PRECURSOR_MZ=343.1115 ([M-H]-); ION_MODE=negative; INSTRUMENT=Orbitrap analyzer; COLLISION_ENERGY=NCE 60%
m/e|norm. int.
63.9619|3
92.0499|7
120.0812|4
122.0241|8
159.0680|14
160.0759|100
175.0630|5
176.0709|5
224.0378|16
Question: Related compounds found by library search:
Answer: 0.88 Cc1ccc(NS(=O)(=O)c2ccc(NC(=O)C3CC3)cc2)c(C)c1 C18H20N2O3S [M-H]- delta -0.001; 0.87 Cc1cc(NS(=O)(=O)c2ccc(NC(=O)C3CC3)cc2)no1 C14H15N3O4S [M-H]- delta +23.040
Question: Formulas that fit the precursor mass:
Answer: C14H24F3O2PS (+0.3 ppm), C10H16N8O6 (-1.5 ppm), C18H20N2O3S (-2.0 ppm); 44 CHNOPSFCl formulas within 5 ppm
Question: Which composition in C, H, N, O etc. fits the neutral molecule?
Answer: C18H20N2O3S
Question: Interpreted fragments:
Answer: 224.0378 C10H10NO3S-, 160.0759 C10H10NO-, 159.0680 C10H9NO-, 120.0812 C8H10N-, 92.0499 C6H6N-
Question: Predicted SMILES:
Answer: c1(C)cccc(C)c1NS(=O)(=O)c1ccc(NC(=O)C2CC2)cc1
